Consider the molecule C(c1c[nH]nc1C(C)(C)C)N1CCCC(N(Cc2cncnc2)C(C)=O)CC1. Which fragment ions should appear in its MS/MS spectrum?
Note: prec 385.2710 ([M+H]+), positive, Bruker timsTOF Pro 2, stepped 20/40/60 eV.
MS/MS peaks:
[137.1077,1.000] (C8H13N2+)
[249.1713,0.838] (C13H21N4O+)
[385.2718,0.465] (C21H33N6O+)
[122.0841,0.421] (C7H10N2+)
[98.0968,0.275] (C6H12N+)
[95.0608,0.159] (C5H7N2+)
[121.0765,0.030] (C7H9N2+)
[83.0599,0.030] (C4H7N2+)
Collision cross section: 199.3
